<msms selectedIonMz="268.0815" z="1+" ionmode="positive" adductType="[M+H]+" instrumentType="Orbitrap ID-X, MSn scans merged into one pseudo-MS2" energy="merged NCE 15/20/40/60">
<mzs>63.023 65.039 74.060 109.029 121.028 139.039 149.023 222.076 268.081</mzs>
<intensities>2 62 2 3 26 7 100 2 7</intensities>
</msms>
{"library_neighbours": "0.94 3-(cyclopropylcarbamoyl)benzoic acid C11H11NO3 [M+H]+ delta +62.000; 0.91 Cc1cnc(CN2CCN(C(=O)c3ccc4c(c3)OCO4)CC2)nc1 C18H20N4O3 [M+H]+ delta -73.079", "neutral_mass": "267.0743", "candidate_formulas": "C12H13NO6 (-0.2 ppm), C8H9F4N5O (-0.4 ppm), C8H10ClN9 (-2.0 ppm), C6H14FN7S2 (+2.3 ppm), C9H14FNO7 (-4.5 ppm); 12 CHNOPSFCl formulas within 5 ppm", "formula": "C12H13NO6", "rdbe": "7", "smiles": "c1cc(C(=O)NCC(C)(O)C(=O)O)cc2c1OCO2"}
